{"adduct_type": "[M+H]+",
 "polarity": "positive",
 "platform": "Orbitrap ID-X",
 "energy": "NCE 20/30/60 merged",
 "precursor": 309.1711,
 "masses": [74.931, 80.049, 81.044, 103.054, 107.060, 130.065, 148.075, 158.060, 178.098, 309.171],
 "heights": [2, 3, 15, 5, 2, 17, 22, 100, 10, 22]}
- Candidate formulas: C18H20N4O (+0.4 ppm), C10H22ClFN8 (-0.6 ppm), C14H25FO6 (+1.0 ppm), C8H18F2N10O (+1.7 ppm), C13H20F4N4 (+4.6 ppm); 11 CHNOPSFCl formulas within 5 ppm
- Which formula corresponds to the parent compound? C18H20N4O
- functional_groups: amide; benzene ring; indole; piperidine; pyrazole
- What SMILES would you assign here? Cn1ccc2c(C(=O)N3CCCC(c4cn[nH]c4)C3)cccc21
- Compound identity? 1-methyl-4-[3-(1H-pyrazol-4-yl)piperidine-1-carbonyl]-1H-indole
